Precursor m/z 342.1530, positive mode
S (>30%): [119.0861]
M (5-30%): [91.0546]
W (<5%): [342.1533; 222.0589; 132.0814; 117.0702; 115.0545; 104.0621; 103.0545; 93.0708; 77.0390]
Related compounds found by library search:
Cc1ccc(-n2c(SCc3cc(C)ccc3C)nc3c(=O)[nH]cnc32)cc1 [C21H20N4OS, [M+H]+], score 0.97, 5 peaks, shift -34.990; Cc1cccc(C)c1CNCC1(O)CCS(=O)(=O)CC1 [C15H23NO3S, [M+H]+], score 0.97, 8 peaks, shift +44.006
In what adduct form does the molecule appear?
[M+H]+
What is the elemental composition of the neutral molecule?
C20H23NO2S
Which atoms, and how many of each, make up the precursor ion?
C20H24NO2S+
Which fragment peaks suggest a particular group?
91.0546 = benzyl/tropylium
What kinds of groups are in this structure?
amide, benzene ring
Structure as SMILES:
Cc1ccc(C)c(CS(=O)CC(=O)N2CCc3ccccc3C2)c1
MS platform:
Bruker timsTOF Pro 2
CE:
20/40/60 eV combined
Collision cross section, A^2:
175.0
